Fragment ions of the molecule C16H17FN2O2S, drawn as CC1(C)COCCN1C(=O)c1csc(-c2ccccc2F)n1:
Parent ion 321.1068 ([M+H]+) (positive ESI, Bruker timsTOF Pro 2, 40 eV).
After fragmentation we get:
(122.0406, 6)|(134.0406, 4)|(178.0122, 14) (C9H5FNS+)|(185.0171, 3) (C10H5N2S+)|(205.0236, 100) (C10H6FN2S+)|(206.0075, 75) (C10H5FNOS+)|(249.0495, 22) (C12H10FN2OS+)|(251.0464, 2)
